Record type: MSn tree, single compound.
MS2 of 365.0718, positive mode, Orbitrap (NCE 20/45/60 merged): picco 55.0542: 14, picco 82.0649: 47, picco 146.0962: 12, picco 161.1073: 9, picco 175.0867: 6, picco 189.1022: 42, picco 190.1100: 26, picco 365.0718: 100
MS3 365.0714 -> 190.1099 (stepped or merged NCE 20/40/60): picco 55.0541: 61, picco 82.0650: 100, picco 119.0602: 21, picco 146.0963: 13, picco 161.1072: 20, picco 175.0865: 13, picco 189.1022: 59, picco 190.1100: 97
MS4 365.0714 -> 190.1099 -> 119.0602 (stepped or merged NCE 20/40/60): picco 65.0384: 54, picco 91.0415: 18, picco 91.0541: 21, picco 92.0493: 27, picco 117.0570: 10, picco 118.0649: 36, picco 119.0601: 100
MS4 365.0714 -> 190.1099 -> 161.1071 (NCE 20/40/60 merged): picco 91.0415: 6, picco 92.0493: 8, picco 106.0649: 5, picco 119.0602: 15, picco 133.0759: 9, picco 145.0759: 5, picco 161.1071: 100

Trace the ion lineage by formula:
C17H18ClN2O3S+ -(C6H4ClO2S)-> C11H14N2O+ -(C4H7O)-> C7H7N2+
C17H18ClN2O3S+ -(C6H4ClO2S)-> C11H14N2O+ -(CHO)-> C10H13N2+
Adduct	[M+H]+
Formula	C17H17ClN2O3S
Smiles	c1ccc(Cl)c(S(=O)(=O)Nc2ccc(N3CCCCC3=O)cc2)c1
